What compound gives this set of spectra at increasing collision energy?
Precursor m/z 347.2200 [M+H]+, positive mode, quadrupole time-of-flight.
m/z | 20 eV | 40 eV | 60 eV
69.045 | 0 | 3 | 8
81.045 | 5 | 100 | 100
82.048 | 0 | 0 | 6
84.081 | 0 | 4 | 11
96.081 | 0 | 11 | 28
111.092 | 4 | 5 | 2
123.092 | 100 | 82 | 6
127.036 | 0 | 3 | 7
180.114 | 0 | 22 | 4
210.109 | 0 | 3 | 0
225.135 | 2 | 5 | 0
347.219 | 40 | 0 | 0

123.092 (C7H11N2+) dominates at low energy and 81.045 (C4H5N2+) at high energy.
1. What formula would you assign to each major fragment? 180.114 C9H14N3O+; 123.092 C7H11N2+; 96.081 C6H10N+; 84.081 C5H10N+; 81.045 C4H5N2+
2. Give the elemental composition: C17H26N6O2
3. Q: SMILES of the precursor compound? Cc1noc(CN2CCCCC(NCc3cncn3C(C)C)C2=O)n1
